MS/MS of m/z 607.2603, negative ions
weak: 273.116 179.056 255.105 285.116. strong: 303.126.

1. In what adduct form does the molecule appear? [2M-H]-
2. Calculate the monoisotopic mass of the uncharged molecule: 304.1336
3. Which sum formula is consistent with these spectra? C15H17FN4O2
4. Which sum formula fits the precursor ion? C30H33F2N8O4-
5. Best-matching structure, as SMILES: CCc1ccc(F)cc1C(=O)NC1CCOC1c1ncn[nH]1
6. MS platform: Bruker timsTOF Pro 2
7. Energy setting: stepped 20/40/60 eV
8. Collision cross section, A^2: 232.5
